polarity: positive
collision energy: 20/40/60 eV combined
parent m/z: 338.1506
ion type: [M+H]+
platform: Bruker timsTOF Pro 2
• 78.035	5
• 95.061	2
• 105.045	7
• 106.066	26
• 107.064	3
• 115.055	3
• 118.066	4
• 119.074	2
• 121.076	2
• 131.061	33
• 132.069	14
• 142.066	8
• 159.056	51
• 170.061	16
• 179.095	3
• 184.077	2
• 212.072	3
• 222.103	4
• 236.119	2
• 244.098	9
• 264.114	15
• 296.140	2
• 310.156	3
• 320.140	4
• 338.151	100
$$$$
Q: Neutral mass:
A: 337.1426
Q: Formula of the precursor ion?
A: C19H20N3O3+
Q: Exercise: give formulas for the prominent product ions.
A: 320.140 C19H18N3O2+; 264.114 C16H14N3O+; 222.103 C14H12N3+; 159.056 C9H7N2O+; 142.066 C10H8N+; 132.069 C8H8N2+; 131.061 C8H7N2+; 106.066 C7H8N+
Q: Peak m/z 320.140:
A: C19H18N3O2+
Q: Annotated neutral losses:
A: H2O (water) to 320.140; C3H6O2 (C3H6O2 (methyl acetate or propionic acid)) to 264.114
Q: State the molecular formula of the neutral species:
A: C19H19N3O3
Q: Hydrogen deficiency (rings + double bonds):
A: 12
Q: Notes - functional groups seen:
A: ester; methoxy; aniline nitrogen; benzene ring; pyridine; pyrimidine
Q: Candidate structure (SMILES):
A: COC(=O)CCc1ccc(NCc2cc(=O)n3ccccc3n2)cc1
